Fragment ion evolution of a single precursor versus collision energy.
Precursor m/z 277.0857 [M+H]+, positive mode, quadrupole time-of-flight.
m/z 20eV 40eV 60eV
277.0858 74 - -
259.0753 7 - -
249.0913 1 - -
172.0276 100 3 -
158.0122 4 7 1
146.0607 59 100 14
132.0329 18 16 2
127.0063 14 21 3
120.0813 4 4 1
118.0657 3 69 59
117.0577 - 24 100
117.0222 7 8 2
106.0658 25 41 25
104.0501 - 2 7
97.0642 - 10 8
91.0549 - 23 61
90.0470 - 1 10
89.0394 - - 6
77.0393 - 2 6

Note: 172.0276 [C6H7ClN3O+] is the top peak at low CE, replaced by 117.0577 [C8H7N+] once the energy is high.
1. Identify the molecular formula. C13H13ClN4O
2. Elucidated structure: Cn1cc(Cl)c(NC(=O)C2CC2c2ccncc2)n1
